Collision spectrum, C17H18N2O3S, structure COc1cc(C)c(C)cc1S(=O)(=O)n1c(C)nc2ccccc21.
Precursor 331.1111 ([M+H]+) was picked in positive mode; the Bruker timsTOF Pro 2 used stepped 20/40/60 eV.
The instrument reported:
(77.039,26) [C6H5+],(79.054,30),(91.054,34) [C7H7+],(103.055,15) [C8H7+],(105.070,76) [C8H9+],(107.086,18) [C8H11+],(108.057,4),(115.055,3) [C9H7+],(119.050,3) [C8H7O+],(120.058,9) [C8H8O+],(123.081,11) [C8H11O+],(135.081,11) [C9H11O+],(151.076,20),(199.043,100) [C9H11O3S+],(201.040,5),(331.112,33) [C17H19N2O3S+]
Ion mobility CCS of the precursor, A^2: 170.4
